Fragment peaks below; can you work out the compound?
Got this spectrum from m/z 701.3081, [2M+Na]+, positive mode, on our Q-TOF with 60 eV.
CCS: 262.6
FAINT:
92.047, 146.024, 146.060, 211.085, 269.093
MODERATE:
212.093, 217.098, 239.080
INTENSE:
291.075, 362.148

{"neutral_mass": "339.1583", "precursor_ion": "C38H42N6NaO6+", "formula": "C19H21N3O3", "rdbe": "11", "groups": "amide; benzene ring; pyrrolidine", "smiles": "O=C(Nc1ccccc1C(=O)N1CCCC1)c1noc2c1CCCC2", "name": "N-[2-(pyrrolidine-1-carbonyl)phenyl]-4,5,6,7-tetrahydro-1,2-benzoxazole-3-carboxamide"}
